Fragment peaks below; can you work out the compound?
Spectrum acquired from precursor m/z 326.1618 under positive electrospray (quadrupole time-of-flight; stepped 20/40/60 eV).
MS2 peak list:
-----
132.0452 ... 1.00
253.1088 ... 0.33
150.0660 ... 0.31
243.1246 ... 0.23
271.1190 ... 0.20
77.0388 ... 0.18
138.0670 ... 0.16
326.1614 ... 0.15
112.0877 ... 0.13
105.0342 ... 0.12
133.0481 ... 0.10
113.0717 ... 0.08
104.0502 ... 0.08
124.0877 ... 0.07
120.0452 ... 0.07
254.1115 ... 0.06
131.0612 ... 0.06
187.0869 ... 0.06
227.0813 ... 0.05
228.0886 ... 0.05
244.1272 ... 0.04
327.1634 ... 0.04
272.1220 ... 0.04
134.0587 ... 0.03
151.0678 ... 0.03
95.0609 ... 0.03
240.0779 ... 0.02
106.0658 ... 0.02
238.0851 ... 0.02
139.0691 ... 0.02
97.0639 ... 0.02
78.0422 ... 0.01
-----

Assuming [M+H]+, what neutral mass results? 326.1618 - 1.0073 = 325.1545 Da.
A 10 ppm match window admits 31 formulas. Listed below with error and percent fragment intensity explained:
C17H19N5O2 +2.0 ppm, 91%
C15H24N3O3P -3.1 ppm, 77%
C12H20ClN9 +4.6 ppm, 71%
The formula C17H19N5O2 best accounts for the observed fragments, at +2.0 ppm and RDBE 11.
Explaining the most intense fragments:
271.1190 C14H15N4O2+, loss of C3H5N
253.1088 C14H13N4O+, loss of C3H7NO
243.1246 C13H15N4O+, loss of C4H5NO
150.0660 C7H8N3O+, loss of C10H12N2O
132.0452 C8H6NO+, loss of C9H14N4O
Annotation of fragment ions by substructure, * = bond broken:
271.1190 *C(=O)c1ccccc1NCC(=O)Nc1cc(C)nn1C
243.1246 *c1ccccc1NCC(=O)Nc1cc(C)nn1C
150.0660 *CC(=O)Nc1cc(C)nn1C
Pretty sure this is C#CCNC(=O)c1ccccc1NCC(=O)Nc1cc(C)nn1C - formula checks out as C17H19N5O2.
